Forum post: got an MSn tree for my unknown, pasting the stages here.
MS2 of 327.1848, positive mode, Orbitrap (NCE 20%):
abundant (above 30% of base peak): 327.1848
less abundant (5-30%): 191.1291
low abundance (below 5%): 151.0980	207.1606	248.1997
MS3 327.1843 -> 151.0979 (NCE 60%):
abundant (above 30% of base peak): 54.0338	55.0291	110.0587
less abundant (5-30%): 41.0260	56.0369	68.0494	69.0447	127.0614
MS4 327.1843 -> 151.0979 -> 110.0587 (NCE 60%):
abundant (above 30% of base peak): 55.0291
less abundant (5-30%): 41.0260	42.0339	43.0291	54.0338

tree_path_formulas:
C15H27N4O2S+ -(C8H16O2S)-> C7H11N4+ -(C3H5)-> C4H6N4+
ADDUCT	[M+H]+
FORMULA	C15H26N4O2S
SMILES	C=CCn1c(CS(C)(=O)=O)nnc1N1CCC(C(C)(C)C)C1
